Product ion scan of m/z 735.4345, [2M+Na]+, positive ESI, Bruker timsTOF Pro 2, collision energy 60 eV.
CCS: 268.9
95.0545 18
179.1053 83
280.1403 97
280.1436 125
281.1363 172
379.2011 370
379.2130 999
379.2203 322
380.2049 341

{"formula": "C20H28N4O2", "fragments": "280.1436 C17H18N3O+", "rdbe": "9", "groups": "amide, lactam, benzene ring, imidazole", "smiles": "CC(CC(=O)Nc1ccc2[nH]c(C(C)(C)C)nc2c1)N1CCCCC1=O", "name": "N-(2-tert-butyl-1H-1,3-benzodiazol-5-yl)-3-(2-oxopiperidin-1-yl)butanamide"}
